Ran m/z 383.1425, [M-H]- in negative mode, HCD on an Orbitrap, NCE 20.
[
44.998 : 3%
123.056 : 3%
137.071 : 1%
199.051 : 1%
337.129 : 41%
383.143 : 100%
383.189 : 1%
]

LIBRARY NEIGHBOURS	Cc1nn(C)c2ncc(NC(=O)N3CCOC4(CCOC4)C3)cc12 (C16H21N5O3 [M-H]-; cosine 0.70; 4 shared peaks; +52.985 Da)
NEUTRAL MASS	384.1508
FORMULA	C21H24N2O3S
GROUPS	lactam, aniline nitrogen, sulfonamide, benzene ring
SMILES	Cc1cc(C)c(S(=O)(=O)Nc2cc3c4c(c2)C(C)C(=O)N4CCC3)c(C)c1
